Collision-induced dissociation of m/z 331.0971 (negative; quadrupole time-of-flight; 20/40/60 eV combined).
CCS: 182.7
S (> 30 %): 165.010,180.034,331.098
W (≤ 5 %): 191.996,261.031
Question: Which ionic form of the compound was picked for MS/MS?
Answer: [M-H]-
Question: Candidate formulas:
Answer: C13H26ClFO2S2 (-0.9 ppm), C16H17ClN4O2 (+1.1 ppm), C11H19F3N2O4S (+7.9 ppm); 82 CHNOPSFCl formulas within 10 ppm
Question: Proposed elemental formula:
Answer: C16H17ClN4O2
Question: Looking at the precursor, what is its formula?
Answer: C16H16ClN4O2-
Question: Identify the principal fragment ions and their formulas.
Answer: 180.034 C8H7ClN3-
Question: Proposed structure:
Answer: Cn1c(NC(=O)C2CC(=O)N(C3CC3)C2)nc2cc(Cl)ccc21
